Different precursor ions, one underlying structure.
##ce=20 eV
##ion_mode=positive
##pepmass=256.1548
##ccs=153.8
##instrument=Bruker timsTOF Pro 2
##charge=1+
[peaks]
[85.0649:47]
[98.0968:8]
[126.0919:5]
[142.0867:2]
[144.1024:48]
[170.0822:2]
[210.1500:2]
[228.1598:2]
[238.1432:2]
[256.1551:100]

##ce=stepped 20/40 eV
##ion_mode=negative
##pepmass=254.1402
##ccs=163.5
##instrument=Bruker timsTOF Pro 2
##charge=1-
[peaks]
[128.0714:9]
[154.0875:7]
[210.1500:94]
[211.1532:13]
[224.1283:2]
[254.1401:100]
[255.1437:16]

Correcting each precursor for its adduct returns 255.1475 from 256.1548 as [M+H]+; 255.1475 from 254.1402 as [M-H]-.
{"formula": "C13H21NO4", "fragments": "from the [M-H]- precursor, 210.1500 C12H20NO2-, 154.0875 C8H12NO2-, 128.0714 C6H10NO2-", "smiles": "CC1CCOC1C(=O)N1CC(C)C(C)(C(=O)O)C1", "name": "rac-(3R,4R)-3,4-dimethyl-1-(3-methyloxolane-2-carbonyl)pyrrolidine-3-carboxylic acid"}
